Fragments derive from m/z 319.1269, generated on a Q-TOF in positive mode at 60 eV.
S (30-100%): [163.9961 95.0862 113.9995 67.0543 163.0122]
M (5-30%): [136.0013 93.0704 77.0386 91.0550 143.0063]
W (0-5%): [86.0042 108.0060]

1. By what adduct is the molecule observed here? [M+H]+
2. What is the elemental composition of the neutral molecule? C14H17F3N2O3
3. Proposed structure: O=C(c1ncoc1C(F)(F)F)N1CCOC2(CCCCC2)C1
